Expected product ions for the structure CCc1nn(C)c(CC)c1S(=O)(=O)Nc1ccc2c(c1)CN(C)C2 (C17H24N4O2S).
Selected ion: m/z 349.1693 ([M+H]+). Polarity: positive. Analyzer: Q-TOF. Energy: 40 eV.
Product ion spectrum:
m/e	Height
70.0660	0.16
91.0548	0.20
92.0626	0.37
109.0761	0.10
119.0740	0.45
120.0812	0.74
121.0892	0.53
133.0764	0.10
135.0920	0.11
136.0764	0.10
137.1077	0.25
147.0927	0.33
148.1003	1.00
167.0638	0.25
201.0695	0.69
212.1184	0.29
226.1346	0.86
240.1518	0.10
241.1572	0.09
256.1805	0.26
CCS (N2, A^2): 192.7
